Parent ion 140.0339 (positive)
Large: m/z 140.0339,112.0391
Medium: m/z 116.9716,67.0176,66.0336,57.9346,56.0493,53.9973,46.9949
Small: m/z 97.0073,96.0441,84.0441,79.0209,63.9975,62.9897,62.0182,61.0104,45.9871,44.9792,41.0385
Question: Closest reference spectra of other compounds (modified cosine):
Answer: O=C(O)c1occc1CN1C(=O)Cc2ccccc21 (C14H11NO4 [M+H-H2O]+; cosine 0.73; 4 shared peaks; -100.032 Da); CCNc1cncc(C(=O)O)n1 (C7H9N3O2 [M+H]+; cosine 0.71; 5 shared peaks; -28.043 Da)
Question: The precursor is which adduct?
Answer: [M+H]+
Question: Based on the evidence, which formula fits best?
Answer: C6H5NO3
Question: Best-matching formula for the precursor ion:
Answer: C6H6NO3+
Question: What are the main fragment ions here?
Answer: 112.0391 C5H6NO2+, 66.0336 C4H4N+
Question: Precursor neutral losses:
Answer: CO (carbon monoxide) to 112.0391
Question: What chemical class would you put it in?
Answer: Organoheterocyclic compounds > Pyridines and derivatives > Pyridinecarboxylic acids and derivatives
Question: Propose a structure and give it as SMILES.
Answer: O=C(O)c1ncccc1O
Question: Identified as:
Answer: 3-HYDROXYPICOLINIC ACID
Question: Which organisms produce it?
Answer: Streptomyces virginiae, Aloe africana
Question: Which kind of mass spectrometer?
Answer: Orbitrap ID-X
Question: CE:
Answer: merged NCE 20/45/60
